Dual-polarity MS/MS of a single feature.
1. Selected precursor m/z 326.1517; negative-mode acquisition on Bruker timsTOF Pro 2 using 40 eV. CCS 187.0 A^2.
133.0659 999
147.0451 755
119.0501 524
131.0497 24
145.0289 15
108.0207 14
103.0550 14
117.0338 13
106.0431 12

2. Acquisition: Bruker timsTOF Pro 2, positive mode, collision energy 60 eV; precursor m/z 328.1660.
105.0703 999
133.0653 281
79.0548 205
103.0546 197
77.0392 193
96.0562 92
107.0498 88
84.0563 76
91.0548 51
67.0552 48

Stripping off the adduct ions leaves 327.1590 from 326.1517 as [M-H]-, 327.1587 from 328.1660 as [M+H]+.
{"formula": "C18H21N3O3", "fragments": "from the [M-H]- precursor, 147.0451 C9H7O2-, 133.0659 C9H9O-, 119.0501 C8H7O-", "smiles": "O=C(Nc1cnn(CC2CCCO2)c1)C1COc2ccccc2C1", "name": "N-{1-[(oxolan-2-yl)methyl]-1H-pyrazol-4-yl}-3,4-dihydro-2H-1-benzopyran-3-carboxamide"}
